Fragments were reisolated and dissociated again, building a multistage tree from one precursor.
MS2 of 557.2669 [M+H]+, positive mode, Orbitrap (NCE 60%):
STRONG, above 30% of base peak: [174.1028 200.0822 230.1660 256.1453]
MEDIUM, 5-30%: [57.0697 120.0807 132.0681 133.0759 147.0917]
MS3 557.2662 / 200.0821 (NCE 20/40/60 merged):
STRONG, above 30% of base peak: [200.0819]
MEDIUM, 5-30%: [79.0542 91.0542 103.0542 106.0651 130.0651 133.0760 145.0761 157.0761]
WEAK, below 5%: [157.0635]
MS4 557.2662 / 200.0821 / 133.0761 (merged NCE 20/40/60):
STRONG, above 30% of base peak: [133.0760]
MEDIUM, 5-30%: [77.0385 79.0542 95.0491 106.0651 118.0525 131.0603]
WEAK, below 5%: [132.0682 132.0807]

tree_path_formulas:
C31H34FN6O3+, minus C20H24FN3O2 gives C11H10N3O+, minus C3HNO gives C8H9N2+
FORMULA: C31H33FN6O3
SMILES: Cc1ccc(-n2nc(C(C)(C)C)cc2NC(=O)NCc2cc(F)ccc2Oc2ccc3c(cnn3CCO)c2)cc1
NAME: Pexmetinib
